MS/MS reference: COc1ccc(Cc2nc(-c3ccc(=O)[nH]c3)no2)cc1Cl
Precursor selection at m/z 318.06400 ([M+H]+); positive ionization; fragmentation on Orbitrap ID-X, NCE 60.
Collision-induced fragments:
strong (>30%): 121.03939 155.02567 [C8H8ClO+]
medium (5-30%): 135.04261 [C6H5N3O+] 136.05039 [C6H6N3O+] 137.03438 141.01001 [C7H6ClO+]
weak (<5%): 105.03327 [C7H5O+] 167.99730 240.07706 [C13H10N3O2+] 268.07202 [C14H10N3O3+] 303.04120 [C14H10ClN3O3+]
